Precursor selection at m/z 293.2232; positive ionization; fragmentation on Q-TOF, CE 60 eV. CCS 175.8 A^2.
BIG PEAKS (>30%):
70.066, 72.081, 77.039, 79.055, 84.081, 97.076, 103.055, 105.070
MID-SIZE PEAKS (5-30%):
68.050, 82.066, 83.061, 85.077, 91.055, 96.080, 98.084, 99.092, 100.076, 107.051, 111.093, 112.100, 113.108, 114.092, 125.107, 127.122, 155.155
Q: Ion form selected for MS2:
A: [M+H]+
Q: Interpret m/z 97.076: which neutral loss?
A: C12H20O2
Q: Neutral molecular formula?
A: C17H28N2O2
Q: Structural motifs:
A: alcohol; tertiary amine; benzene ring; piperazine
Q: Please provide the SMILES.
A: CCc1ccc(OCC(O)CN2CCN(CC)CC2)cc1
Q: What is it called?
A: 1-(4-ethylphenoxy)-3-(4-ethylpiperazin-1-yl)propan-2-ol
